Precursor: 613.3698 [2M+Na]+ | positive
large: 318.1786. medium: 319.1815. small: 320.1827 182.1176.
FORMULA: C15H25N3O3
FRAGMENTS: 318.1786 C15H25N3NaO3+
SMILES: CC1(C)CN(C(=O)NCC2(CC#N)CC2)CC(CCO)O1
NAME: N-{[1-(cyanomethyl)cyclopropyl]methyl}-6-(2-hydroxyethyl)-2,2-dimethylmorpholine-4-carboxamide
INSTRUMENT: Bruker timsTOF Pro 2
COLLISION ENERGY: 20/40/60 eV combined
CCS: 248.6
